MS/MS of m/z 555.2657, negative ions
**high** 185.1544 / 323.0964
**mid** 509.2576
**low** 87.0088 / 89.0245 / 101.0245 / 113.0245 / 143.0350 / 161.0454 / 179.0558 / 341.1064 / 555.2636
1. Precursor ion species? [M+HCOO]-
2. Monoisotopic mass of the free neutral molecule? 510.2676
3. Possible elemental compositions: C22H44Cl2N6OS (+0.1 ppm), C23H42O12 (-0.3 ppm), C27H41Cl2FN4 (-3.4 ppm), C17H38N10O6S (-4.2 ppm); 106 CHNOPSFCl formulas within 5 ppm
4. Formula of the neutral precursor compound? C23H42O12
5. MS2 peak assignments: 509.2576 C23H41O12-; 185.1544 C11H21O2-; 101.0245 C4H5O3-; 87.0088 C3H3O3-
6. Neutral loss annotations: CH2O2 (formic acid from the adduct) to 509.2576
7. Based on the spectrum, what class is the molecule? Saccharolipids
8. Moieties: ester, alcohol, glycoside, long alkyl chain
9. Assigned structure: CC(C)CCCCCCCC(=O)OCC1OC(OC2OC(CO)C(O)C(O)C2O)C(O)C(O)C1O
10. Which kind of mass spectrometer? Orbitrap ID-X
11. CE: 20% (normalized)
